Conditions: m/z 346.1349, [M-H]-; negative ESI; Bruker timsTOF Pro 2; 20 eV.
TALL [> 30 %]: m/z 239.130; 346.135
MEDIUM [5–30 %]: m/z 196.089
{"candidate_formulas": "C16H21N5O2S (+1.7 ppm), C14H23FN3O4P (+3.3 ppm), C9H24ClFN7O2P (+5.8 ppm), C14H20F3N5S (+8.7 ppm); 64 CHNOPSFCl formulas within 10 ppm", "formula": "C16H21N5O2S", "precursor_ion": "C16H20N5O2S-", "smiles": "c1(N2CCN(S(=O)(=O)NCC)CC2)ccnc(-c2ccccc2)n1"}
